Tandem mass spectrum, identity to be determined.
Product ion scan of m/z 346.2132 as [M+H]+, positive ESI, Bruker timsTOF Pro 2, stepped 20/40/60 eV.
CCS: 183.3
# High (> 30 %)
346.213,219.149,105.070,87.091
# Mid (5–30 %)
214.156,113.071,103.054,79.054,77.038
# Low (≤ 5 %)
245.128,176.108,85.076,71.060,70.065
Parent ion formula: C19H28N3O3+
Molecular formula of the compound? C19H27N3O3
Unsaturation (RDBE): 8
What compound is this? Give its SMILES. Cc1ccc(CC(=O)N2CCN(C(=O)NCC3CCCO3)CC2)cc1
